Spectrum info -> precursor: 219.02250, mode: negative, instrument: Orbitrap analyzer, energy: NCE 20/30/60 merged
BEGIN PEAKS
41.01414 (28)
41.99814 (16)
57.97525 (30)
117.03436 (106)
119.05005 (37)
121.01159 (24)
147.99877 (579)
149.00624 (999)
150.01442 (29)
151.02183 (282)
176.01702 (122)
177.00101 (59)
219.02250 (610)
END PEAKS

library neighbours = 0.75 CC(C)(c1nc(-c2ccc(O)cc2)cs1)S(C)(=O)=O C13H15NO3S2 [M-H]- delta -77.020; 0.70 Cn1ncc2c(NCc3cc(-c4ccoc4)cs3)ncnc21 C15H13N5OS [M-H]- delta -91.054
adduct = [M-H]-
formula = C10H8N2O2S
fragments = 176.01702 C9H6NOS-, 151.02183 C8H7OS-, 149.00624 C8H5OS-, 147.99877 C8H4OS-, 117.03436 C8H5O-
smiles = NC1=NC(=O)C(=Cc2ccc(O)cc2)S1
